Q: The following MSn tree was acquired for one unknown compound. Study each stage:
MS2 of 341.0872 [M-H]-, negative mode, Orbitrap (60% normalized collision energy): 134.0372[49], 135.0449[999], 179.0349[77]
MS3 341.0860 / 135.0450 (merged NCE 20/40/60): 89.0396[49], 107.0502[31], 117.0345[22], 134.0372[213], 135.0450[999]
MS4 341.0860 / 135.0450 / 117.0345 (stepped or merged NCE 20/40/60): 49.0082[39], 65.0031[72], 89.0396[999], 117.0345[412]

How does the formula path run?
C15H17O9-, minus C7H10O7 gives C8H7O2-, minus H2O gives C8H5O-
Formula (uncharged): C15H18O9
Name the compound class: Carbohydrates and carbohydrate conjugates
Name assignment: Caffeic acid 3-glucoside
Top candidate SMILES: O=C(O)C=Cc1ccc(O)c(OC2OC(CO)C(O)C(O)C2O)c1
